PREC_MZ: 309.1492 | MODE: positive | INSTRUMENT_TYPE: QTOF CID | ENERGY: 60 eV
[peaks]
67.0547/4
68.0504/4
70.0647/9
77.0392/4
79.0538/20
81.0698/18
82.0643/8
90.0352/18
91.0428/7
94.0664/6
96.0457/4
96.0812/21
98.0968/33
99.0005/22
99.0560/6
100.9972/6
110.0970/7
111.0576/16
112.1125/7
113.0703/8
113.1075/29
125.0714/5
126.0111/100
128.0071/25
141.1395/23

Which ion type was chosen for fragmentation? [M+H]+. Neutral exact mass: 308.1404. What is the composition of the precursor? C15H22ClN4O+. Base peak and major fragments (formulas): 141.1395 C8H17N2+, 126.0111 C6H5ClN+, 113.1075 C6H13N2+, 98.0968 C6H12N+, 96.0812 C6H10N+. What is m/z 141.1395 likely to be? C8H17N2+. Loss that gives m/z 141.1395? C7H5ClN2O. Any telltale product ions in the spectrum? 70.0647 = pyrrolinium (proline/pyrrolidine immonium). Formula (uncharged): C15H21ClN4O. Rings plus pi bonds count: 7. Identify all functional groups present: tertiary amine, urea, pyridine, pyrrolidine, aryl chloride. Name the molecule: N-[(5-chloropyridin-2-yl)methyl]-9-methyl-3,9-diazabicyclo[4.2.1]nonane-3-carboxamide. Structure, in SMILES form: CN1C2CCC1CN(C(=O)NCc1ccc(Cl)cn1)CC2.
